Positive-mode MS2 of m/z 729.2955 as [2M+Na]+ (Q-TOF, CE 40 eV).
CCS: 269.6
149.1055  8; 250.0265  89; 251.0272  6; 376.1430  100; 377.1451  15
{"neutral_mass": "353.1522", "formula": "C15H23N5O3S", "smiles": "CN(C)S(=O)(=O)c1ccc(NC(=O)N2CCN(C3CC3)CC2)nc1"}
